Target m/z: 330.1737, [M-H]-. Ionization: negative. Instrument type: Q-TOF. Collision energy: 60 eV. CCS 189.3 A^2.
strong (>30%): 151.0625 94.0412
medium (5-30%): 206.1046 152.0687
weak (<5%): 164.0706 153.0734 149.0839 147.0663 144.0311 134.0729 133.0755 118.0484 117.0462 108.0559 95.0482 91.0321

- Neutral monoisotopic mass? 331.1808
- Ion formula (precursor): C17H21FN5O-
- Annotated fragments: 206.1046 C9H12N5O-, 151.0625 C6H7N4O-, 117.0462 C7H5N2-, 94.0412 C4H4N3-
- What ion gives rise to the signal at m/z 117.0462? C7H5N2-
- Loss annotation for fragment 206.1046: C8H9F
- What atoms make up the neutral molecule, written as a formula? C17H22FN5O
- What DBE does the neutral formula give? 9
- Which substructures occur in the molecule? amide, tertiary amine, benzene ring, piperidine, aryl fluoride
- Candidate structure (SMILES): CNC(=O)c1nc(C2CCN(C(C)c3ccccc3F)CC2)n[nH]1
- Name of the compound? 3-{1-[1-(2-fluorophenyl)ethyl]piperidin-4-yl}-N-methyl-1H-1,2,4-triazole-5-carboxamide
